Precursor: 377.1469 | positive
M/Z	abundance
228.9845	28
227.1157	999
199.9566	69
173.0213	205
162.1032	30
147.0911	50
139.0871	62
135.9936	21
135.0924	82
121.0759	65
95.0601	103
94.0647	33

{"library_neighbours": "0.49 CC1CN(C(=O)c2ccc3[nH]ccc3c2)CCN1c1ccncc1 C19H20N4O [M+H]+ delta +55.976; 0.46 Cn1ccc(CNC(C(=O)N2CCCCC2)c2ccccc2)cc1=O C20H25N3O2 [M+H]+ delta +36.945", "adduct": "[M+Na]+", "candidate_formulas": "C18H24F2N2OS (-0.2 ppm), C20H22N2O4 (-0.8 ppm), C18H21F3N2O2 (+6.1 ppm); 67 CHNOPSFCl formulas within 10 ppm", "formula": "C20H22N2O4", "precursor_ion": "C20H22N2NaO4+", "smiles": "COc1cccc(C(=O)NCc2cccc(CN3CCCC3=O)c2)c1O", "name": "2-hydroxy-3-methoxy-N-({3-[(2-oxopyrrolidin-1-yl)methyl]phenyl}methyl)benzamide", "instrument": "Bruker timsTOF Pro 2", "collision_energy": "40 eV", "ccs": "188.0"}
